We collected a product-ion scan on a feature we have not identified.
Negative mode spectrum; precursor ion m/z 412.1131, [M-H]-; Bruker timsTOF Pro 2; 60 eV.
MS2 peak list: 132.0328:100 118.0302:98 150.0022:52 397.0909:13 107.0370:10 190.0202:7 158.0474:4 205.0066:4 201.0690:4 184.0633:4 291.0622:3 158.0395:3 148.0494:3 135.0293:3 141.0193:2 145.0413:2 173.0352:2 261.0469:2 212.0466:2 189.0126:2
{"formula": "C21H20FN3O3S", "name": "4-[2-(2-fluorophenyl)morpholine-4-carbonyl]-N-(4-methoxyphenyl)-1,3-thiazol-2-amine", "smiles": "COc1ccc(Nc2nc(C(=O)N3CCOC(c4ccccc4F)C3)cs2)cc1"}
